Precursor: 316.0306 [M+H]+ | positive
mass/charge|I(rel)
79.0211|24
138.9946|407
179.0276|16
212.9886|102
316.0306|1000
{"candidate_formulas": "C15H10ClN3OS (0.0 ppm), C9H15Cl2F4NS (-1.6 ppm), C11H13Cl2F2NO3 (-2.3 ppm), C10H10ClF4N3S (+4.2 ppm), C10H5ClF3N7 (-4.4 ppm); 33 CHNOPSFCl formulas within 5 ppm", "formula": "C15H10ClN3OS", "precursor_ion": "C15H11ClN3OS+", "fragments": "138.9946 C7H4ClO+", "smiles": "O=C(Nc1nc(-c2ccccc2)ns1)c1ccccc1Cl", "instrument": "Orbitrap ID-X", "collision_energy": "NCE 20"}
